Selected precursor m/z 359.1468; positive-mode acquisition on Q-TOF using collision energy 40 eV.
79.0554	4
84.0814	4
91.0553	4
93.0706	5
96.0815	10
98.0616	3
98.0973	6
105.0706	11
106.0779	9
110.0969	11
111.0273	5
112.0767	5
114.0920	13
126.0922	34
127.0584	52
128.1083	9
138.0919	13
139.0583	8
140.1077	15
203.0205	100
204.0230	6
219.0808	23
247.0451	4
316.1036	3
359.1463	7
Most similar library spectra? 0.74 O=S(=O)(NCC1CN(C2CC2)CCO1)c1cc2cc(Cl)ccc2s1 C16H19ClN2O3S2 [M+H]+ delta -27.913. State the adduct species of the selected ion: [M+H]+. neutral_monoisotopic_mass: 358.1385. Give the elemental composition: C16H26N2O3S2. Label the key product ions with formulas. 203.0205 C8H11O2S2+, 140.1077 C8H14NO+, 138.0919 C8H12NO+, 127.0584 C7H11S+, 126.0922 C7H12NO+, 114.0920 C6H12NO+, 110.0969 C7H12N+, 105.0706 C8H9+. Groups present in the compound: tertiary amine, sulfonamide, morpholine, thiophene. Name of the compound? 5-tert-butyl-N-[(4-cyclopropylmorpholin-2-yl)methyl]thiophene-2-sulfonamide. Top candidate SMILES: CC(C)(C)c1ccc(S(=O)(=O)NCC2CN(C3CC3)CCO2)s1.
